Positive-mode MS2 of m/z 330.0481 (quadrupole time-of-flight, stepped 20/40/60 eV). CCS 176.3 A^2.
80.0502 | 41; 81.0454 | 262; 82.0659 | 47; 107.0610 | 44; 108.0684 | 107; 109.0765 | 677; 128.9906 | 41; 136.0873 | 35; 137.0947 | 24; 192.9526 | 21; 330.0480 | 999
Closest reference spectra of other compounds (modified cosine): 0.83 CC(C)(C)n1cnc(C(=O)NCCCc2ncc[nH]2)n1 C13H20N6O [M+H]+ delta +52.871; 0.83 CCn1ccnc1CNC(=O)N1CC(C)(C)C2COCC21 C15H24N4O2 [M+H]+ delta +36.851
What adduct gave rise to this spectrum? [M+H]+
What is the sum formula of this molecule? C13H13ClFN3O2S
Sum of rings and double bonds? 8
Substructure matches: sulfonamide; benzene ring; pyrazole; aryl fluoride; aryl chloride
Give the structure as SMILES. CC1CN(S(=O)(=O)c2cc(F)ccc2Cl)Cc2c[nH]nc21
